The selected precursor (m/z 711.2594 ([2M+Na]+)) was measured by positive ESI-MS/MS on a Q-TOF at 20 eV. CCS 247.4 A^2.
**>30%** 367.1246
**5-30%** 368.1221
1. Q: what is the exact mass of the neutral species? 344.1348
2. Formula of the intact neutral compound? C16H19F3N2O3
3. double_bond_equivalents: 7
